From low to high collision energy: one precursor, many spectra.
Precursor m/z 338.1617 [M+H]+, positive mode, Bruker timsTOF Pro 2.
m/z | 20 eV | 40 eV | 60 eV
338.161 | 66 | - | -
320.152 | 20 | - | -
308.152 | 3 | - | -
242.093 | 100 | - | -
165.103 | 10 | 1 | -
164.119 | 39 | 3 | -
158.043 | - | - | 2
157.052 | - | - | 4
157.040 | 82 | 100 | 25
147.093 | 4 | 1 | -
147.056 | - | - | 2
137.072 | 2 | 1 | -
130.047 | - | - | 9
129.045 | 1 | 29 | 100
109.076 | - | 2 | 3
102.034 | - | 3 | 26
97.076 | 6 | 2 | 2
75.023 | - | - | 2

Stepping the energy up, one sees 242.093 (C13H12N3O2+) lose its lead to 129.045 (C8H5N2+).
What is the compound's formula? C18H19N5O2. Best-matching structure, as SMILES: Cc1nn(C)cc1C1OCCC1NC(=O)c1ccc2nccnc2c1. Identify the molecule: N-[(2R,3S)-2-(1,3-dimethyl-1H-pyrazol-4-yl)oxolan-3-yl]quinoxaline-6-carboxamide.
